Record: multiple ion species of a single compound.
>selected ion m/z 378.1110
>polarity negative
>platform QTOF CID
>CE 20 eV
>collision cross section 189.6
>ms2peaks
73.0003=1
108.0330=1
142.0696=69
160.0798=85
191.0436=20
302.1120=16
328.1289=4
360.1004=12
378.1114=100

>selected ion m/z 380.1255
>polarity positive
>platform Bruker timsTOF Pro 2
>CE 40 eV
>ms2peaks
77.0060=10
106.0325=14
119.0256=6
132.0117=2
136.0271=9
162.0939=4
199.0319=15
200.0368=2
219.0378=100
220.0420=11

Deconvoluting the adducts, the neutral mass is 379.1183 from 378.1110 as [M-H]-, 379.1182 from 380.1255 as [M+H]+.
Write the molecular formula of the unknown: C15H20F3N3O3S
Interpreted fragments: from the [M-H]- precursor, 360.1004 C15H17F3N3O2S-; 302.1120 C13H15F3N3O2-; 191.0436 C7H6F3N2O-; 160.0798 C7H14NOS-; 142.0696 C7H12NS-
Tentative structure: CC1(C)CCN(C(=O)Nc2ccc(OCC(F)(F)F)nc2)CCS1=O
